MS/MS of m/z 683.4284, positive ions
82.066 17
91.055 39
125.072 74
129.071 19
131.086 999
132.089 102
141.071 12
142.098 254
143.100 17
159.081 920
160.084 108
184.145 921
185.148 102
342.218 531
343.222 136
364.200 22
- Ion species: [2M+H]+
- What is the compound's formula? C20H27N3O2
- What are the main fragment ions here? 342.218 C20H28N3O2+, 184.145 C9H18N3O+, 159.081 C11H11O+, 142.098 C6H12N3O+, 131.086 C10H11+
- Can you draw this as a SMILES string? O=C1NC2CN(C(=O)c3ccccc3C3(C)CC3)CCC2N1C(C)C
- MS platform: Bruker timsTOF Pro 2
- Collision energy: 60 eV
- CCS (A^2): 256.3
